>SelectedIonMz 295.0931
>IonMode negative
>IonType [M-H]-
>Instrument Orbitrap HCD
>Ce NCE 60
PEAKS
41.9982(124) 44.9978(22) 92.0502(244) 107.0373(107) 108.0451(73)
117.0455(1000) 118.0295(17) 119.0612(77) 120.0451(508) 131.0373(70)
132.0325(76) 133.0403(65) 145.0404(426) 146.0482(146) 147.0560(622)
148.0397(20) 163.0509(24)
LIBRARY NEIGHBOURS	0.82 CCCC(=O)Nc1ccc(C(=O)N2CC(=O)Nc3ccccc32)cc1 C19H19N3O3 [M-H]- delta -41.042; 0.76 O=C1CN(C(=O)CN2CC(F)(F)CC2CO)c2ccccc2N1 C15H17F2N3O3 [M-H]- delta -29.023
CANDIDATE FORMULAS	C16H21ClOS (+0.7 ppm), C15H21O2PS (+1.3 ppm), C14H14F6 (+1.4 ppm), C13H16N2O6 (-1.6 ppm), C8H16F4N2O5 (+2.8 ppm); 20 CHNOPSFCl formulas within 5 ppm
FORMULA	C13H16N2O6
PRECURSOR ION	C13H15N2O6-
SMILES	COC(=O)C(NC(=O)c1cccc(NC=O)c1O)C(C)O
NAME	N--Formylantimycic acid methyl ester
